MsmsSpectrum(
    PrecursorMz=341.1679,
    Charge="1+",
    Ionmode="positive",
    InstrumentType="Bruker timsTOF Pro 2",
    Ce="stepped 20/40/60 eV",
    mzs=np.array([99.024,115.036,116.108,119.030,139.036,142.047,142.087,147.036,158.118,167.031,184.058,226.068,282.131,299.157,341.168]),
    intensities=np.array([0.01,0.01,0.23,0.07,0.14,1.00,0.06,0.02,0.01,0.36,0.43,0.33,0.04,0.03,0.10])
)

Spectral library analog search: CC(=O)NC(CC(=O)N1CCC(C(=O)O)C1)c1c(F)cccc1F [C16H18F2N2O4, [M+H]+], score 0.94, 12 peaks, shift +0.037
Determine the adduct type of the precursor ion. [M+H]+
Possible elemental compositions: C17H22F2N2O3 (+2.3 ppm), C10H25N6O5P (-5.2 ppm), C12H22F6N2O2 (+6.1 ppm), C23H20N2O (+9.0 ppm); 45 CHNOPSFCl formulas within 10 ppm
What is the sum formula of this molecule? C17H22F2N2O3
Give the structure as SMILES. CCC1CN(C(=O)CC(NC(C)=O)c2c(F)cccc2F)CCO1
What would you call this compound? N-[1-(2,6-difluorophenyl)-3-(2-ethylmorpholin-4-yl)-3-oxopropyl]acetamide
